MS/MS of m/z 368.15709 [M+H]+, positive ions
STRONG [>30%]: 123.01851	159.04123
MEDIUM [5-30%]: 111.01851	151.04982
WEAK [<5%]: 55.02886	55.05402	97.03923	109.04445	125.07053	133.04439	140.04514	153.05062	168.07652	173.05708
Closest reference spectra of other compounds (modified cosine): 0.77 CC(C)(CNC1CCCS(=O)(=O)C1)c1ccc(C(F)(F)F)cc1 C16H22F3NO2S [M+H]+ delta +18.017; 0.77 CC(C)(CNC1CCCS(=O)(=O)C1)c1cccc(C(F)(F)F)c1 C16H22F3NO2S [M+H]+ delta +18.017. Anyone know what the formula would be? C18H20F3N3O2. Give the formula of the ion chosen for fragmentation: C18H21F3N3O2+. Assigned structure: CC(C)C(NC(=O)c1cnn2c1OCCC2)c1cccc(C(F)(F)F)c1. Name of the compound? N-{2-methyl-1-[3-(trifluoromethyl)phenyl]propyl}-5H,6H,7H-pyrazolo[3,2-b][1,3]oxazine-3-carboxamide. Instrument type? Orbitrap ID-X. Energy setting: NCE 60%.
